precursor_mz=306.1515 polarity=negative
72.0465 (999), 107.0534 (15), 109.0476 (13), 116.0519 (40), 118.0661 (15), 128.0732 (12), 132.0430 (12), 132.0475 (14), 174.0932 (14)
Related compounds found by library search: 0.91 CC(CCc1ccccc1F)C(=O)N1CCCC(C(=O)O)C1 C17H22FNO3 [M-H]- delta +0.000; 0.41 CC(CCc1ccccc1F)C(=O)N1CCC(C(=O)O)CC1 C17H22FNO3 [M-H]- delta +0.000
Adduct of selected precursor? [M-H]-
Assigned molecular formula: C17H22FNO3
Annotated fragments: 72.0465 C3H6NO-
Which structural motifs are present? carboxylic acid; amide; benzene ring; pyrrolidine; aryl fluoride
Which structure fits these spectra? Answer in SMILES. CC(CCc1ccccc1F)C(=O)N1CCC(C)(C(=O)O)C1
Which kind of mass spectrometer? Bruker timsTOF Pro 2
Which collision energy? 60 eV
Collision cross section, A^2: 172.0
